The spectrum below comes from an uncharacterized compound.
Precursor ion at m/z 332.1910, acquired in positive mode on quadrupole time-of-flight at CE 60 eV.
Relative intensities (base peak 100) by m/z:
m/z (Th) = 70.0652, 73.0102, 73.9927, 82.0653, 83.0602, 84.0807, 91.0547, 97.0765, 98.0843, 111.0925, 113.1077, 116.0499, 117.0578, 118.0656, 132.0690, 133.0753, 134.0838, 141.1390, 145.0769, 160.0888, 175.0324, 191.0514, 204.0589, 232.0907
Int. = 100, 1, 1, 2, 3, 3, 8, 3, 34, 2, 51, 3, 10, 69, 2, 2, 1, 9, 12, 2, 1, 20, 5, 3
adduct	[M+H]+
formula	C17H25N5S
smiles	Cc1ccc(-c2nnc(SCCCN3CCN(C)CC3)[nH]2)cc1
